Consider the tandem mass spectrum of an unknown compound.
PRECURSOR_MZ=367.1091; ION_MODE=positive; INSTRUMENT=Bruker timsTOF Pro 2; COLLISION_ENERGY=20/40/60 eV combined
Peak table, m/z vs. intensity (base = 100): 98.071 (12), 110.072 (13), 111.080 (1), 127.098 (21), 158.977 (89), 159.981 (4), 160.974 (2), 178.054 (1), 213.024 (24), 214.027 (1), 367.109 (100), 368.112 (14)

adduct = [M+H]+
formula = C17H20Cl2N4O
smiles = Cc1nnc(CNC(=O)C2(c3ccc(Cl)cc3Cl)CCCC2)n1C
